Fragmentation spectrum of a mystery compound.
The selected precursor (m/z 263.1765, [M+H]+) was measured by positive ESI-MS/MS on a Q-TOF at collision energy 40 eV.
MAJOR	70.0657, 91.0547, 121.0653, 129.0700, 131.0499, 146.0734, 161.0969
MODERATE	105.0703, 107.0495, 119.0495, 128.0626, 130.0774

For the [M+H]+ case the neutral comes to 263.1765 - 1.0073 = 262.1692 Da.
Got 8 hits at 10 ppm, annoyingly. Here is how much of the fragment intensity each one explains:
C15H22N2O2 +4.2 ppm, 98%
C10H23ClN6 +7.4 ppm, 73%
C10H20F2N6 -9.6 ppm, 25%
On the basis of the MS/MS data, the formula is C15H22N2O2 (+4.2 ppm; 6 rings and double bonds).
Here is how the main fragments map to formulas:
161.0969 C11H13O+, loss of C4H10N2O
146.0734 C10H10O+, loss of C5H13N2O
131.0499 C9H7O+, loss of C6H16N2O
129.0700 C10H9+, loss of C5H14N2O2
121.0653 C8H9O+, loss of C7H14N2O
91.0547 C7H7+, loss of C8H16N2O2; benzyl/tropylium
70.0657 C4H8N+, loss of C11H15NO2; pyrrolinium (proline/pyrrolidine immonium)
Matched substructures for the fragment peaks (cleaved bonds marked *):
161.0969 *CCCC(*)c1ccc(OC)cc1
146.0734 *CCC(*)c1ccc(OC)cc1
131.0499 *CC(*)c1ccc(OC)cc1
121.0653 *C(*)c1ccc(OC)cc1
Everything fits CCCNC(=O)N1CCCC1c1ccc(OC)cc1, a C15H22N2O2 molecule.
